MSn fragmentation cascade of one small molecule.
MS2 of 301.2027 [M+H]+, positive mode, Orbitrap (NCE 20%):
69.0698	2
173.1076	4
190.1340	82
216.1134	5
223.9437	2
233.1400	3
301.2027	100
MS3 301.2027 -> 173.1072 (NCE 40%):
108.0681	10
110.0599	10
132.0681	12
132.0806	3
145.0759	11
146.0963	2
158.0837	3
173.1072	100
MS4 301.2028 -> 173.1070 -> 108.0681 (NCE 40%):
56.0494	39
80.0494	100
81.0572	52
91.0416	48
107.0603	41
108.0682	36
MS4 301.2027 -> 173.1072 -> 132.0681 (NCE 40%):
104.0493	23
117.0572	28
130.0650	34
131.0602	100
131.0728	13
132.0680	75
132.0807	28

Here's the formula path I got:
C17H25N4O+ -(C6H12N2O)-> C11H13N2+ -(C5H5)-> C6H8N2+
C17H25N4O+ -(C6H12N2O)-> C11H13N2+ -(C3H5)-> C8H8N2+
FORMULA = C17H24N4O
SMILES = CC(NC(=O)N1Cc2cccnc2N2CCCC2C1)C1CC1
